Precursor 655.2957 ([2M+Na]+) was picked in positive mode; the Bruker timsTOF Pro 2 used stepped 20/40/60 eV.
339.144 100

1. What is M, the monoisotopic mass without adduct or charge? 316.1535
2. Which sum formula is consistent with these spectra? C16H20N4O3
